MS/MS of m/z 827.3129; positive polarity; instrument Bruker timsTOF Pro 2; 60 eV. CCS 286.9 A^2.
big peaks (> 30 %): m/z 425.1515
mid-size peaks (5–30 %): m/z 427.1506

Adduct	[2M+Na]+
Formula	C21H26N2O4S
